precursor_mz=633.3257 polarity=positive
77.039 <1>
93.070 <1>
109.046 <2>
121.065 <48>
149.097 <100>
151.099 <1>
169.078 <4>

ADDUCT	[2M+H]+
FORMULA	C18H21FN2O2
SMILES	CCOc1ccc(C(C)NC(=O)NCc2ccccc2F)cc1
NAME	3-[1-(4-ethoxyphenyl)ethyl]-1-[(2-fluorophenyl)methyl]urea
INSTRUMENT	Bruker timsTOF Pro 2
COLLISION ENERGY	60 eV
CCS	253.4
